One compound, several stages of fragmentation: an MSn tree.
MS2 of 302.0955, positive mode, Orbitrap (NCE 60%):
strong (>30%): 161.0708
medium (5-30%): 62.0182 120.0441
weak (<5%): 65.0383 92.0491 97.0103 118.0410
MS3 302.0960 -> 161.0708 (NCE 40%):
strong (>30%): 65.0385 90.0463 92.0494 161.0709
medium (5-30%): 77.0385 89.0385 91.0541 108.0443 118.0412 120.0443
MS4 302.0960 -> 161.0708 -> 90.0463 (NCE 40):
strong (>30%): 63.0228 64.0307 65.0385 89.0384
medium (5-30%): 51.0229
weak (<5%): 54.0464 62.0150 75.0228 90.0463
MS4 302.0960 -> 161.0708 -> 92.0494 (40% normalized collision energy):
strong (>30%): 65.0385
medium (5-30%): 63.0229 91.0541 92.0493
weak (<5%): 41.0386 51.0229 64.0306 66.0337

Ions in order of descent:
C15H16N3O2S+ -(C6H7NOS)-> C9H9N2O+
ADDUCT	[M+H]+
FORMULA	C15H15N3O2S
SMILES	Cn1nc(CNC(=O)Cc2cccs2)cc1-c1ccco1
